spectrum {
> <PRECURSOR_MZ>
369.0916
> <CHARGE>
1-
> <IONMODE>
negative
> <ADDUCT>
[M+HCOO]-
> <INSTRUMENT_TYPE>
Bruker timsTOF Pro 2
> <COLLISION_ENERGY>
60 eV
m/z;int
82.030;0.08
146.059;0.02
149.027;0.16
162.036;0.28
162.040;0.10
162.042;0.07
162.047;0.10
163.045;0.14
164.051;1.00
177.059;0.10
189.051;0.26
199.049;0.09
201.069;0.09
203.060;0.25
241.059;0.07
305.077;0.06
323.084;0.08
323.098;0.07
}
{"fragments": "323.084 C15H16FN2O3S-, 305.077 C15H14FN2O2S-, 164.051 C9H7FNO-, 162.036 C9H5FNO-, 82.030 C4H4NO-", "neutral_losses": "CH2O2 (formic acid from the adduct) to 323.084", "formula": "C15H17FN2O3S", "groups": "amide, lactam, alcohol, thioether, benzene ring, aryl fluoride", "smiles": "C(NC(=O)c1cc2c(cc1F)NC(=O)CC2)C1(O)CCSC1"}
